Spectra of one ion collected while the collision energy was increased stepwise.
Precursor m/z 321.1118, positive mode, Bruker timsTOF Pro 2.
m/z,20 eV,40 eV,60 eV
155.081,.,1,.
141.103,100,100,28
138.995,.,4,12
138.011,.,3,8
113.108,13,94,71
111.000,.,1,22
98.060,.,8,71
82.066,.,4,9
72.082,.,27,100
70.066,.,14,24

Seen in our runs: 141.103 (C7H13N2O+) tops the low-energy scan, 72.082 (C4H10N+) tops the high-energy scan.
ADDUCT	[M+H]+
FORMULA	C15H17ClN4O2
SMILES	CN1CCC(N(C)Cc2noc(-c3cccc(Cl)c3)n2)C1=O
